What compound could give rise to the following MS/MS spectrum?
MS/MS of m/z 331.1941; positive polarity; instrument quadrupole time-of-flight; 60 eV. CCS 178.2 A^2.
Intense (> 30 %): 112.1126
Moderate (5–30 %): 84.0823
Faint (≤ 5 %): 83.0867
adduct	[M+H]+
precursor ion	C18H24FN4O+
formula	C18H23FN4O
rdbe	9
groups	amide, tertiary amine, benzene ring, piperidine, pyrazole, aryl fluoride
smiles	Cc1cc(NC(=O)CN2CCCCC2C)n(-c2ccc(F)cc2)n1
